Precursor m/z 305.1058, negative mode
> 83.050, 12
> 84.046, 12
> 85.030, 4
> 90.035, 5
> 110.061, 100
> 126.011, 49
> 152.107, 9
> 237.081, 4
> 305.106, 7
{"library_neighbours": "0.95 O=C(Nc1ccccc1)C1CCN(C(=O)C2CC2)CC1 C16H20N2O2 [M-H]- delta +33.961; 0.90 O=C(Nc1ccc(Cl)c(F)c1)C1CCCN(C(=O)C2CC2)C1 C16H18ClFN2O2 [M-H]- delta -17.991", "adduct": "[M-H]-", "formula": "C16H19ClN2O2", "fragments": "152.107 C9H14NO-, 126.011 C6H5ClN-, 110.061 C6H8NO-, 84.046 C4H6NO-, 83.050 C5H7O-", "groups": "amide; benzene ring; piperidine; aryl chloride", "smiles": "O=C(Nc1ccccc1Cl)C1CCCN(C(=O)C2CC2)C1", "instrument": "Bruker timsTOF Pro 2", "collision_energy": "40 eV", "ccs": "173.2"}
